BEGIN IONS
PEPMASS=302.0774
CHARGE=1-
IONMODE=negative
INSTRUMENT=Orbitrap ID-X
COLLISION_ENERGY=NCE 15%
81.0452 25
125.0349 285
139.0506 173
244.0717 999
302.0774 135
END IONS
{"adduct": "[M-H]-", "candidate_formulas": "C9H22ClN3O2S2 (+1.6 ppm), C8H22N3O3PS2 (+2.2 ppm), C14H13N3O5 (-2.8 ppm), C14H16ClF2NO2 (+3.0 ppm), C14H19ClFNOS (-4.3 ppm); 19 CHNOPSFCl formulas within 5 ppm", "formula": "C14H13N3O5", "precursor_ion": "C14H12N3O5-", "smiles": "Cc1cc(C(=O)OCC(=O)Nc2ccc3c(c2)OCO3)n[nH]1"}
